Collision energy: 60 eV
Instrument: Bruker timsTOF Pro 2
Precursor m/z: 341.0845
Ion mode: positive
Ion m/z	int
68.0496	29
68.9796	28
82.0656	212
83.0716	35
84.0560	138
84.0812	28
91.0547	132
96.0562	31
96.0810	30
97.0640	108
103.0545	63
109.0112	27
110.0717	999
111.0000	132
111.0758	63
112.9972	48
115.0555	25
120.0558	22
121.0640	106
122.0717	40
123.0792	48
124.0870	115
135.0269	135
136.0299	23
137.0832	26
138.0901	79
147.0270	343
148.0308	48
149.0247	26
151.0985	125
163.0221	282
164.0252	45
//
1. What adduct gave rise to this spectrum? [M+H]+
2. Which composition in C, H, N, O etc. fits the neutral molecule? C14H17ClN4O2S
3. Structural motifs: sulfonamide; benzene ring; piperidine; aryl chloride
4. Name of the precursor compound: 1-(4-chlorobenzenesulfonyl)-4-(5-methyl-1H-1,2,4-triazol-3-yl)piperidine
5. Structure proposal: Cc1nc(C2CCN(S(=O)(=O)c3ccc(Cl)cc3)CC2)n[nH]1
